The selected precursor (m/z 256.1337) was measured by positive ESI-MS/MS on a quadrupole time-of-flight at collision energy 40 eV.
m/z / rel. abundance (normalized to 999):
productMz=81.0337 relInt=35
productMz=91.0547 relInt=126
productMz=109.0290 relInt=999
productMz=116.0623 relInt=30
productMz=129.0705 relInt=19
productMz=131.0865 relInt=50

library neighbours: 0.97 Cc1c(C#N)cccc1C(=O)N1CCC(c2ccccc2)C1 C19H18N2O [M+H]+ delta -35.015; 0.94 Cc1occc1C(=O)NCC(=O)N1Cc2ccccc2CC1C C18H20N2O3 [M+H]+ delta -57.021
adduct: [M+H]+
candidate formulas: C11H20F3NS (-1.7 ppm), C16H17NO2 (+1.9 ppm), C8H21N3O4S (+4.5 ppm), C8H22ClN5S (-7.9 ppm), C9H22FN3S2 (+9.8 ppm); 16 CHNOPSFCl formulas within 10 ppm
formula: C16H17NO2
smiles: Cc1ccoc1C(=O)NCC1(c2ccccc2)CC1
